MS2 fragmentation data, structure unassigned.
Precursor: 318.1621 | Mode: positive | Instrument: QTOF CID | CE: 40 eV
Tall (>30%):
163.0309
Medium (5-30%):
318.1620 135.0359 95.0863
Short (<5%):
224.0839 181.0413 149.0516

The [M+H]+ assignment implies a neutral mass of 318.1621 - 1.0073 = 317.1548 Da.
Elemental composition C17H20FN3O2 (+2.7 ppm, RDBE 9), picked from 31 formulas within 10 ppm.
Fragment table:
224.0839 C10H11FN3O2+, loss of C7H10
163.0309 C8H4FN2O+, loss of C9H17NO
135.0359 C7H4FN2+, loss of C10H17NO2
95.0863 C7H11+, loss of C10H10FN3O2
Rough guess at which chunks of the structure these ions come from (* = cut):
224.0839 *OCCN(*)C(=O)c1cc2[nH]cnc2cc1F
163.0309 *C(=O)c1cc2[nH]cnc2cc1F
135.0359 *c1cc2[nH]cnc2cc1F
95.0863 *CC1(*)CCCCC1
We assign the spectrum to 4-(5-fluoro-1H-1,3-benzodiazole-6-carbonyl)-1-oxa-4-azaspiro[5.5]undecane, formula C17H20FN3O2, SMILES O=C(c1cc2[nH]cnc2cc1F)N1CCOC2(CCCCC2)C1.
